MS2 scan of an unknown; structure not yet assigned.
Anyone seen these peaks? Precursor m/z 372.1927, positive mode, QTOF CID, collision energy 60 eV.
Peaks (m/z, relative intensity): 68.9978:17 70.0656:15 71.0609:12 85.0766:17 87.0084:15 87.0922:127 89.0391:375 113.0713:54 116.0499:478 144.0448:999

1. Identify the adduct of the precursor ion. [M+H]+
2. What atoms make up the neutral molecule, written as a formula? C20H25N3O4
3. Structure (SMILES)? CC(C)(C)C(C(=O)O)C(=O)N1CCN(C(=O)c2cc3ccccc3[nH]2)CC1
